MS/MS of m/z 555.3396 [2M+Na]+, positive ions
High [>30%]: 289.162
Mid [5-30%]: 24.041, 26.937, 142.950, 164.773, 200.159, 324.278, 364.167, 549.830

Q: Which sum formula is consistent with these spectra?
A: C13H22N4O2
Q: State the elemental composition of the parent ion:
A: C26H44N8NaO4+
Q: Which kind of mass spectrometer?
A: Bruker timsTOF Pro 2
Q: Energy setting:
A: 40 eV
Q: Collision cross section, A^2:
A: 240.8
